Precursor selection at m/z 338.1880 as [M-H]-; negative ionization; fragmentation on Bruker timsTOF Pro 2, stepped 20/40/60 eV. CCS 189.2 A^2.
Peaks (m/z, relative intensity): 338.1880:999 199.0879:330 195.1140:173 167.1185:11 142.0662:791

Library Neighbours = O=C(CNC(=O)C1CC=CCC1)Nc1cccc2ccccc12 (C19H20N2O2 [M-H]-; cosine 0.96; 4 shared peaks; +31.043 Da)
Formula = C20H25N3O2
Fragments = 199.0879 C12H11N2O-; 195.1140 C10H15N2O2-; 142.0662 C10H8N-
Groups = amide, secondary amine, benzene ring, pyrrolidine
Smiles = CC(C)C1NCCC1C(=O)NCC(=O)Nc1cccc2ccccc12
Name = N-(naphthalen-1-yl)-2-{[2-(propan-2-yl)pyrrolidin-3-yl]formamido}acetamide
